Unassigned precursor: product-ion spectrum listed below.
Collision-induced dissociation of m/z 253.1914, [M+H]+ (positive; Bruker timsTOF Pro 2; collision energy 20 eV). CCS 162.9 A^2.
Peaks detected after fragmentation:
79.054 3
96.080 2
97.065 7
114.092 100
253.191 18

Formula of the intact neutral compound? C14H24N2O2. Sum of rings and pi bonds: 4. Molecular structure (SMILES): O=C(NC1CCCCCC1)NC1CC2CCC1O2.
